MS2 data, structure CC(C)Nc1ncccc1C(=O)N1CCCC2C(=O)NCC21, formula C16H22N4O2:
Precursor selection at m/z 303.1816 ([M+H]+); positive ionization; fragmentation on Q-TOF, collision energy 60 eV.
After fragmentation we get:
78.035   5% <C5H4N+> / 91.055   3% <C7H7+> / 93.045   69% <C5H5N2+> / 103.030   10% <C6H3N2+> / 104.051   10% <C7H6N+> /
117.058   4% <C8H7N+> / 118.066   6% <C8H8N+> / 121.040   35% <C6H5N2O+> / 123.056   11% <C6H7N2O+> / 128.050   3% /
144.069   7% <C9H8N2+> / 145.077   100% <C9H9N2+>
